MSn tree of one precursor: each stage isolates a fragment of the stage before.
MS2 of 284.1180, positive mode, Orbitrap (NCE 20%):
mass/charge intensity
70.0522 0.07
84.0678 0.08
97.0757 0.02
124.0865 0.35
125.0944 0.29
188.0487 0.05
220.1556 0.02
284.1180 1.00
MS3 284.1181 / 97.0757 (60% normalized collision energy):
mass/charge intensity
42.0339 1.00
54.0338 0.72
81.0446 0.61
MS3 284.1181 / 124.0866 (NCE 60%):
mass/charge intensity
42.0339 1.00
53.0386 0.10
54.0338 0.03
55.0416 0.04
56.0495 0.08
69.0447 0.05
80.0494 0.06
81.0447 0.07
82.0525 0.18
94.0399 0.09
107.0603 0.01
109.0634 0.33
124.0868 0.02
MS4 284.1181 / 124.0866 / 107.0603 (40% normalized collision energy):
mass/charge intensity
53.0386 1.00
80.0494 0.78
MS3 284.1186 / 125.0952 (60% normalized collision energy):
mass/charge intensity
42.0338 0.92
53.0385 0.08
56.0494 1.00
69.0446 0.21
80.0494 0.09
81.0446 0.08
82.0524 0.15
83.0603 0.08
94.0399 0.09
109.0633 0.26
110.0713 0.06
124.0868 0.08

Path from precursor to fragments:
C11H18N5O2S+, minus C6H9N3O2S gives C5H9N2+
C11H18N5O2S+, minus C5H8N2O2S gives C6H10N3+, minus H3N gives C6H7N2+
- Precursor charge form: [M+H]+
- Formula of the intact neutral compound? C11H17N5O2S
- Structure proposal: CCc1nn(C)cc1NS(=O)(=O)c1c(C)cnn1C
